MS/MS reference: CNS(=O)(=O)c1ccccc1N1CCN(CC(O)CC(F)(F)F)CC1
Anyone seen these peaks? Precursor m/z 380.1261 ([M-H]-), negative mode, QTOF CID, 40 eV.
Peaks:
Big peaks, > 30 %: 185.039,296.108. Mid-size peaks, 5–30 %: 93.998,118.066,156.012,184.043,211.055,268.113. Small peaks, ≤ 5 %: 98.061,131.061,141.000,161.109.
